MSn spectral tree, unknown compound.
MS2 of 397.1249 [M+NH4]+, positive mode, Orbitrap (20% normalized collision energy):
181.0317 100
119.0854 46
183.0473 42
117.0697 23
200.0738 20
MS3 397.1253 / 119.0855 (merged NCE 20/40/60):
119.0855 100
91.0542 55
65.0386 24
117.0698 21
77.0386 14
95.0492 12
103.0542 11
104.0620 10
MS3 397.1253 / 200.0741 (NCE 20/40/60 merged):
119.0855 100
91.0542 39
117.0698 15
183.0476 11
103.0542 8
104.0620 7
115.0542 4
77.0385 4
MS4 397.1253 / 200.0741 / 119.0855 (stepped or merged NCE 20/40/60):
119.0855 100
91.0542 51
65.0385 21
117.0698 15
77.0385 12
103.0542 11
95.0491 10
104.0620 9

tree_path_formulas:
C18H25N2O4S2+, minus C9H14N2O4S2 gives C9H11+
C18H25N2O4S2+, minus C9H11NO2S gives C9H14NO2S+, minus H3NO2S gives C9H11+
{"formula": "C18H21NO4S2", "smiles": "C1(NS(=O)(=O)CCc2ccc(C)cc2)CS(=O)(=O)Cc2ccccc21"}
